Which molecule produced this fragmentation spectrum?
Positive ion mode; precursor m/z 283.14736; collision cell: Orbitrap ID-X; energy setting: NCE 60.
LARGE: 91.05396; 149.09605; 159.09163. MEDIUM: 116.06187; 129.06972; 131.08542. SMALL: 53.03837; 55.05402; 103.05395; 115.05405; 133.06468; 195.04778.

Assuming [M+H]+, subtracting the adduct gives 283.14736 - 1.0073 = 282.1401 Da for the neutral.
Mass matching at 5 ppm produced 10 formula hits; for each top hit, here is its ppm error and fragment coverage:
C14H22N2O2S -0.4 ppm, 100%
C12H16F2N6 -1.3 ppm, 77%
C9H23ClN6S +2.6 ppm, 25%
C22H18 -2.7 ppm, 58%
C7H22N8S2 -2.8 ppm, 3%
Going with C14H22N2O2S here - most fragments fit it, -0.4 ppm off, RDBE 5.
Fragment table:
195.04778 C10H11O2S+, loss of C4H12N2
131.08542 C10H11+, loss of C4H12N2O2S
129.06972 C10H9+, loss of C4H14N2O2S
116.06187 C9H8+, loss of C5H15N2O2S
115.05405 C9H7+, loss of C5H16N2O2S
103.05395 C8H7+, loss of C6H16N2O2S
91.05396 C7H7+, loss of C7H16N2O2S; benzyl/tropylium
55.05402 C4H7+, loss of C10H16N2O2S
Fragment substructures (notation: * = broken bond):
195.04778 *S(=O)(=O)c1ccc2c(c1)CCCC2
131.08542 *c1ccc2c(c1)CCCC2
129.06972 *c1ccc2c(c1)CCCC2
Output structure CC(N)CCNS(=O)(=O)c1ccc2c(c1)CCCC2, formula C14H22N2O2S.
